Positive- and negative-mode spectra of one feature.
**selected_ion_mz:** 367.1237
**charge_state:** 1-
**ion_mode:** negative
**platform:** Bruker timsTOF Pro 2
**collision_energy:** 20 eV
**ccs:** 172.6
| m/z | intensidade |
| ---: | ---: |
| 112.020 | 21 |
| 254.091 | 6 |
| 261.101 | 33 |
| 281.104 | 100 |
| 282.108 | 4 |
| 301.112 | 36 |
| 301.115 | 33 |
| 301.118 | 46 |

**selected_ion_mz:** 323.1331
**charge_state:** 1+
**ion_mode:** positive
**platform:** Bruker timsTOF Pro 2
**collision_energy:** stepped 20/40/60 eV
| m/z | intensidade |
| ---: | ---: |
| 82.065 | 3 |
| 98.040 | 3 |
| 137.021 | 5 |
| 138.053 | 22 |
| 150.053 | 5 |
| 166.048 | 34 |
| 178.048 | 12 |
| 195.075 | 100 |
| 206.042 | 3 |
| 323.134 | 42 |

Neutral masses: 322.1255 from 367.1237 as [M+HCOO]-; 322.1258 from 323.1331 as [M+H]+.
FORMULA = C12H17F3N4O3
FRAGMENTS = from the [M+H]+ precursor, 195.075 C7H10F3N2O+, 178.048 C7H7F3NO+, 166.048 C6H7F3NO+, 150.053 C6H7F3N+, 138.053 C5H7F3N+
SMILES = NC(=O)C1CN(CC(=O)N2CCNC(=O)C2)CC1C(F)(F)F
NAME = (3S,4S)-1-[2-oxo-2-(3-oxopiperazin-1-yl)ethyl]-4-(trifluoromethyl)pyrrolidine-3-carboxamide
